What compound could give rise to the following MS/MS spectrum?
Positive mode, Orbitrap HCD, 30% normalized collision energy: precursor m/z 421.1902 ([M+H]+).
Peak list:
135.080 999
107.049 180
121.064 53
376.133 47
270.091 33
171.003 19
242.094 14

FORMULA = C20H28N4O4S
SMILES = CCOc1ccc(CNC(=O)C2CCN(S(=O)(=O)c3cn(CC)cn3)CC2)cc1
NAME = N-[(4-ETHOXYPHENYL)METHYL]-1-[(1-ETHYL-1H-IMIDAZOL-4-YL)SULFONYL]PIPERIDINE-4-CARBOXAMIDE
